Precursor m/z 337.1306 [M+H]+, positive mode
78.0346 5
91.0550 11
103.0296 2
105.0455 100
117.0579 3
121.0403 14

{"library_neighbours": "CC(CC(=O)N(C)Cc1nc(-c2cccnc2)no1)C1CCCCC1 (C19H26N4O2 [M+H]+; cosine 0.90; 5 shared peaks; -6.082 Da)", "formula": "C18H16N4O3", "fragments": "117.0579 C8H7N+, 91.0550 C7H7+, 78.0346 C5H4N+", "diagnostic_ions": "91.0550 = benzyl/tropylium", "groups": "lactam; benzene ring; pyridine; morpholine", "smiles": "c1cccc(C2C(c3nc(-c4ccncc4)no3)OCC(=O)N2C)c1", "instrument": "Bruker timsTOF Pro 2", "collision_energy": "60 eV", "ccs": "189.9"}
